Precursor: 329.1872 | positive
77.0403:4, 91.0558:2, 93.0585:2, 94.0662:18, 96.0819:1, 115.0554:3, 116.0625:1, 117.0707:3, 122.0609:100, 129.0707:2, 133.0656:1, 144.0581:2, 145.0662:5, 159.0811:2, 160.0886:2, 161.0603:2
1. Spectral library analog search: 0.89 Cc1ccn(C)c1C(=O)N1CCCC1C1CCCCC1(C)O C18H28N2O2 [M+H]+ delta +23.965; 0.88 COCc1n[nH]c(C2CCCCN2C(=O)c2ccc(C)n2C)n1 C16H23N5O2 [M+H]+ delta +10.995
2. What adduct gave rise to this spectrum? [M+H]+
3. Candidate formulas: C11H26ClFN6O2 (+2.9 ppm), C19H24N2O3 (+3.8 ppm), C16H28ClF3O (+5.6 ppm); 37 CHNOPSFCl formulas within 10 ppm
4. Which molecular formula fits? C19H24N2O3
5. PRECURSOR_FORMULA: C19H25N2O3+
6. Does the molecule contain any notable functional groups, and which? amide; methoxy; benzene ring; pyrrolidine
7. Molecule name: 2-[2-(3,4-dimethoxyphenyl)pyrrolidine-1-carbonyl]-1,5-dimethyl-1H-pyrrole
8. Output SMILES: COc1ccc(C2CCCN2C(=O)c2ccc(C)n2C)cc1OC
9. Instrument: Bruker timsTOF Pro 2
10. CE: 60 eV
